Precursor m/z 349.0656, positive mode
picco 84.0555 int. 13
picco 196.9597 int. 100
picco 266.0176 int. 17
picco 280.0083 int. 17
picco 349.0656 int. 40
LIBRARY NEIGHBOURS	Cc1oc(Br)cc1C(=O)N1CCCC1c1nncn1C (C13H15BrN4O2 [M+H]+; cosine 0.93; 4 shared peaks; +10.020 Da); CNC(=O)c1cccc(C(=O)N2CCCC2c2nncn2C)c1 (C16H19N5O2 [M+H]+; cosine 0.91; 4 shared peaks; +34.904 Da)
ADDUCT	[M+H]+
NEUTRAL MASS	348.0586
FORMULA	C15H17BrN4O
FRAGMENTS	266.0176 C12H13BrNO+; 196.9597 C8H6BrO+; 84.0555 C3H6N3+
SMILES	Cc1ccc(Br)cc1C(=O)N1CCCC1c1nncn1C
INSTRUMENT	Orbitrap ID-X
COLLISION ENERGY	NCE 20%
